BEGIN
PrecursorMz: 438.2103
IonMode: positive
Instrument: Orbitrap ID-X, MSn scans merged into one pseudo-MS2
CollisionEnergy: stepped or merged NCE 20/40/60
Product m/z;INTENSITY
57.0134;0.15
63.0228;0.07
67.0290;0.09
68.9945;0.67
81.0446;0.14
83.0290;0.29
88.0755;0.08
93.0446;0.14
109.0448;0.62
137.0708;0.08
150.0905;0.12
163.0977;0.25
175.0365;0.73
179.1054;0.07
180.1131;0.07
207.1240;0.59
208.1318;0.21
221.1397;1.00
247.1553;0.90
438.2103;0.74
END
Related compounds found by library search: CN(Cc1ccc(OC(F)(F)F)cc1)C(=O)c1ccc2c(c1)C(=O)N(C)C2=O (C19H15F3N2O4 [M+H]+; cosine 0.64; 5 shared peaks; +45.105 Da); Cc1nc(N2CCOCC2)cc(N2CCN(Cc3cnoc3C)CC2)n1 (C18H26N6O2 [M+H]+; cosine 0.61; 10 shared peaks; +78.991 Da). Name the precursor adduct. [M+H]+. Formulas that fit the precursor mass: C21H26F3N5O2 (-1.9 ppm), C15H34ClF2N5O3S (-2.0 ppm), C18H35N3O5S2 (+2.8 ppm), C16H32FN7O2S2 (-2.9 ppm), C21H31F4NO2S (+4.3 ppm); 63 CHNOPSFCl formulas within 5 ppm. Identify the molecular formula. C21H26F3N5O2. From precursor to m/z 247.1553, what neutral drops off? C8H8F3NO. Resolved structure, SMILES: Cc1nc(N2CCOCC2)cc(N2CCN(Cc3ccc(OC(F)(F)F)cc3)CC2)n1.
